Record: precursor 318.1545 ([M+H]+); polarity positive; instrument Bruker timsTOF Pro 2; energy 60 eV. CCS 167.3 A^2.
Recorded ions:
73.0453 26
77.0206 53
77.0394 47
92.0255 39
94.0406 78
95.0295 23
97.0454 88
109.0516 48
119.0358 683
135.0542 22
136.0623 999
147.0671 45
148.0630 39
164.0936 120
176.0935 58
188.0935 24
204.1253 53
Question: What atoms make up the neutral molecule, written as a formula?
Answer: C13H18F3N5O
Question: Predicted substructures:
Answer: alcohol; imidazole; pyrimidine; trifluoromethyl
Question: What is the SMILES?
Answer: CCn1cnc2c(NC(C(C)C)C(O)C(F)(F)F)ncnc21
